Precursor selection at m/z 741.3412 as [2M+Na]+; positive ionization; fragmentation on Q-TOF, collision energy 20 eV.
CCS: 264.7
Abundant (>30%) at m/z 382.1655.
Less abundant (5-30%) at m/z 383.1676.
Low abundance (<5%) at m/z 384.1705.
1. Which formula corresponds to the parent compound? C18H22FN5O2
2. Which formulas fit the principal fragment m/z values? 382.1655 C18H22FN5NaO2+
